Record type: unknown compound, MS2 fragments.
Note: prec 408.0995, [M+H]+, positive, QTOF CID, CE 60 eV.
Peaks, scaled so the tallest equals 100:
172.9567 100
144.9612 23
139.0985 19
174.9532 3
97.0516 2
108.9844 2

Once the [M+H]+ adduct is accounted for, M = 408.0995 - 1.0073 = 407.0922 Da.
Mass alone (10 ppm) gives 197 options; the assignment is C18H19Cl2N5O2, error +1.6 ppm, RDBE 11.
Formulas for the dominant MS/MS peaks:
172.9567 C7H3Cl2O+, loss of C11H17N5O
144.9612 C6H3Cl2+, loss of C12H17N5O2
139.0985 C6H11N4+, loss of C12H9Cl2NO2
The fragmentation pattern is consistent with O=C(Nc1nnc2n1CCCC2)C1CCCN1C(=O)c1cc(Cl)cc(Cl)c1, formula C18H19Cl2N5O2.
